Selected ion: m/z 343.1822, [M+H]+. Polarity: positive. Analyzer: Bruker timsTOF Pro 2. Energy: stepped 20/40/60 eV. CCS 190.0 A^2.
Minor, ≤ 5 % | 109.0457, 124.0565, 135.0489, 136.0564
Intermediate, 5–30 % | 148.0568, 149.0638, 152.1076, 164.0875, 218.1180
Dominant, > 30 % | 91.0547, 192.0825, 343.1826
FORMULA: C20H23FN2O2
SMILES: Cc1ccc(F)cc1NC(=O)CC1CN(Cc2ccccc2)CCO1
